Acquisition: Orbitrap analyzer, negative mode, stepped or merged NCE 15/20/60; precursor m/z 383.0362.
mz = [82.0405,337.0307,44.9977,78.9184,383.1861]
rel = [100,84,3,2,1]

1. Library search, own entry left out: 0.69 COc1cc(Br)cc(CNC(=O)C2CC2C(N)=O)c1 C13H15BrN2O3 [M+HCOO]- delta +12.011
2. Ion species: [M+HCOO]-
3. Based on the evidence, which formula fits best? C13H15BrN4O2
4. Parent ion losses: CH2O2 (formic acid from the adduct) to 337.0307
5. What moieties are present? amide; methoxy; benzene ring; aryl bromide
6. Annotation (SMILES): COc1cc(Br)cc(C(=O)NCCn2cnnc2C)c1
